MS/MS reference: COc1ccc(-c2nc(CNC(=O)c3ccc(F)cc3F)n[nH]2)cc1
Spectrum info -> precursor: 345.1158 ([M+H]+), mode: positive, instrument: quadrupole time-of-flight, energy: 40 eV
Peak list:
mass       int %      assignment
================================
141.015    100        C7H3F2O+
134.061    50
188.082    25
113.021    7          C6H3F2+
160.076    2
Ion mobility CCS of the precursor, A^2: 181.2
